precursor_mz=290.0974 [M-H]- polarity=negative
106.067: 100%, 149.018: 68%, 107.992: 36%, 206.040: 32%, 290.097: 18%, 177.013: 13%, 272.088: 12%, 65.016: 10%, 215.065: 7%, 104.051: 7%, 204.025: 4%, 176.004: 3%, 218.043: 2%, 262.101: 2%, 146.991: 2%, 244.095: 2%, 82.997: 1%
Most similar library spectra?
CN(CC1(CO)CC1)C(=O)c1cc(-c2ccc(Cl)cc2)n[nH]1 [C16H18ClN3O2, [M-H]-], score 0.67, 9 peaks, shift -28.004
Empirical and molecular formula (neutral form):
C14H17N3O2S
Substructures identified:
amide, alcohol, thiophene, pyrazole
Proposed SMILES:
CN(C(=O)c1cc(-c2cccs2)n[nH]1)C1CCCC1O
Instrument:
Bruker timsTOF Pro 2
Which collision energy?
40 eV
Collision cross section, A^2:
171.9
